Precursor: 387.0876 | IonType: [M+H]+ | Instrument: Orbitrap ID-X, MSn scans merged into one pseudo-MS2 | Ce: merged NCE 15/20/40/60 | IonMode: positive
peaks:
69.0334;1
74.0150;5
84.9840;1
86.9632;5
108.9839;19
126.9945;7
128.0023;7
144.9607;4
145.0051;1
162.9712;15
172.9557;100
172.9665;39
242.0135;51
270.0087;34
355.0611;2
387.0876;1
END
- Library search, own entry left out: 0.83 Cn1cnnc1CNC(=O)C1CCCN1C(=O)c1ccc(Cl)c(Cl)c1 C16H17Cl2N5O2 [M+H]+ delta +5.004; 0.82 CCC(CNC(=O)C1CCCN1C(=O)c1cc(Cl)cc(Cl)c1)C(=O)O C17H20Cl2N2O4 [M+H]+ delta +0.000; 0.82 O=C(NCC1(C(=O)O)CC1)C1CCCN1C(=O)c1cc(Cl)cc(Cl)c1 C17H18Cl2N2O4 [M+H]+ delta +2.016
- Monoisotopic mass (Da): 386.0800
- Candidate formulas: C17H20Cl2N2O4 (+0.8 ppm), C13H15FN6O5S (-1.4 ppm), C11H21Cl2N6O3P (+3.5 ppm); 99 CHNOPSFCl formulas within 5 ppm
- Proposed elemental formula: C17H20Cl2N2O4
- What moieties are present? ester, amide, methoxy, benzene ring, pyrrolidine, aryl chloride
- Identify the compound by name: methyl 3-{[1-(3,5-dichlorobenzoyl)pyrrolidin-2-yl]formamido}-2-methylpropanoate
- SMILES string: COC(=O)C(C)CNC(=O)C1CCCN1C(=O)c1cc(Cl)cc(Cl)c1
